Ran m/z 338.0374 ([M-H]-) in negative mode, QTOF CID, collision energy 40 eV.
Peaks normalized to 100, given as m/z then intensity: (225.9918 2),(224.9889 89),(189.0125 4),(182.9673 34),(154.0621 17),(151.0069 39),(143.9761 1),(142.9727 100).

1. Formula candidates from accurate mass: C14H14ClN3O3S (+0.7 ppm), C8H9F3N7O3P (-2.9 ppm), C14H17Cl2F2NS (+5.9 ppm), C9H16F3NO5S2 (+7.3 ppm); 107 CHNOPSFCl formulas within 10 ppm
2. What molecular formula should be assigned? C14H14ClN3O3S
3. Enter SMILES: O=C(CSc1ccccc1Cl)Nc1nnc(C2CCCO2)o1
